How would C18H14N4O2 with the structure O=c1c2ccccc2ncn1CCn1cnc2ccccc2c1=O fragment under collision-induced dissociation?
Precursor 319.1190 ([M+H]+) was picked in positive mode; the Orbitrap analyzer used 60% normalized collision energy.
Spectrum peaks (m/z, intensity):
123.0675 = 4; 129.0444 = 56; 130.0285 = 16; 173.0710 = 100
